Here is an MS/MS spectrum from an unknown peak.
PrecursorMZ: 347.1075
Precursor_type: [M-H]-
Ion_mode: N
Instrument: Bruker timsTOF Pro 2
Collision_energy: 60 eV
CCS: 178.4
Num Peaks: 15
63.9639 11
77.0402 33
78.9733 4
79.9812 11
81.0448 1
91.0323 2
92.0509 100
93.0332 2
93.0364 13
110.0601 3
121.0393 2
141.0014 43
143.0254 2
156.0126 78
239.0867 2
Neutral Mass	348.1144
Formula	C17H20N2O4S
Smiles	Cc1ccoc1C(=O)N1CCCC(NS(=O)(=O)c2ccccc2)C1
Name	N-[1-(3-methylfuran-2-carbonyl)piperidin-3-yl]benzenesulfonamide
